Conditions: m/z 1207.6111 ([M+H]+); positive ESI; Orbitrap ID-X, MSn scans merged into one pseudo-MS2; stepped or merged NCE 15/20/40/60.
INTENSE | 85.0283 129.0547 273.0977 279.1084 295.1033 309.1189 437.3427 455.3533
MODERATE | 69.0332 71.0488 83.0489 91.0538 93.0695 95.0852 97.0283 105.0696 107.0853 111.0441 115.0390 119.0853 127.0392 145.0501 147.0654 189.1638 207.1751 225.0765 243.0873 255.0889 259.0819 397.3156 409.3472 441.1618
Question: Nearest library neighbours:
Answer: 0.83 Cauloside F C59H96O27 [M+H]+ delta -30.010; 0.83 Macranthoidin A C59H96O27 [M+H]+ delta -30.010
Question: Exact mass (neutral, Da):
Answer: 1206.6033
Question: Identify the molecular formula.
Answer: C58H94O26
Question: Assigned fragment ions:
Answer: 309.1189 C12H21O9+; 279.1084 C11H19O8+; 85.0283 C4H5O2+
Question: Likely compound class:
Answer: Lipids and lipid-like molecules > Prenol lipids
Question: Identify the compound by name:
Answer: Fulvotomentoside A
Question: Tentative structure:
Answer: CC1OC(OC2C(OC3CCC4(C)C(CCC5(C)C4CC=C4C6CC(C)(C)CCC6(C(=O)OC6OC(CO)C(OC7OC(CO)C(O)C(O)C7O)C(O)C6O)CCC45C)C3(C)CO)OCC(O)C2OC2OCC(O)C(O)C2O)C(O)C(O)C1O
